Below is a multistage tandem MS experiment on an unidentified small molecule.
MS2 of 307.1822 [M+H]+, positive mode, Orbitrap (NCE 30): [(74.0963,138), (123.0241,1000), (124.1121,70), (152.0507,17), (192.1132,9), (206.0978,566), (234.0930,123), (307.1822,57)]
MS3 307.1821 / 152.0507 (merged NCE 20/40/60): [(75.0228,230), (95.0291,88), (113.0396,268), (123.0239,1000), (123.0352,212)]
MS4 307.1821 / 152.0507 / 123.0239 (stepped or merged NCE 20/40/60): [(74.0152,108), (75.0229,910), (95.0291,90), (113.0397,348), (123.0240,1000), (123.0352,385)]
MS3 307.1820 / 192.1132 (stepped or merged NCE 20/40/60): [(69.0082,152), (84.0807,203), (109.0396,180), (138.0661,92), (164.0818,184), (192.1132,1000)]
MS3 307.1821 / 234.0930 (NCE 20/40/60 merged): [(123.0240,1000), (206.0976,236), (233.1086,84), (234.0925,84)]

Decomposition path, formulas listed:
C17H24FN2O2+, minus C9H17NO gives C8H7FNO+, minus CH3N gives C7H4FO+
C17H24FN2O2+, minus C4H11N gives C13H13FNO2+
What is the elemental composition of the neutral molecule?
C17H23FN2O2
Annotated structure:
C(=O)(NCCCC)C1CCN(C(=O)c2ccccc2F)CC1
Compound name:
N-butyl-1-(2-fluorobenzoyl)piperidine-4-carboxamide
